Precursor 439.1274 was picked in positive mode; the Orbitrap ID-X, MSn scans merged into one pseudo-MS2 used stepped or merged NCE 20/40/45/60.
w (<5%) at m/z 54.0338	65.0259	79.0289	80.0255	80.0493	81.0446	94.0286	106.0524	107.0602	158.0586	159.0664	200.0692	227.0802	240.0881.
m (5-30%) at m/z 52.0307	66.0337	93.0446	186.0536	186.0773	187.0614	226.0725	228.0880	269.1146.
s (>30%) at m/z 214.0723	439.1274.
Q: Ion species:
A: [M+H]+
Q: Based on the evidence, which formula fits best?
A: C21H19ClN6O3
Q: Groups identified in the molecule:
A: amide; benzene ring; piperazine; furan; aryl chloride
Q: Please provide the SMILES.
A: O=C(COc1ccc(Cl)cc1)N1CCN(c2ccc3nnc(-c4ccco4)n3n2)CC1
